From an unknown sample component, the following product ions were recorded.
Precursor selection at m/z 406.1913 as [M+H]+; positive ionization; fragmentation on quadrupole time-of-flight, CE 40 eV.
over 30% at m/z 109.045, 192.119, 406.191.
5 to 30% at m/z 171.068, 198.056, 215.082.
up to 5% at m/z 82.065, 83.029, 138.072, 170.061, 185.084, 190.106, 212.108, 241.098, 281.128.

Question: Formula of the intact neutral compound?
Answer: C24H24FN3O2
Question: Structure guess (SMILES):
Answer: O=C(NC1CCN(Cc2ccccc2F)CC1)c1cccc(Oc2ccncc2)c1
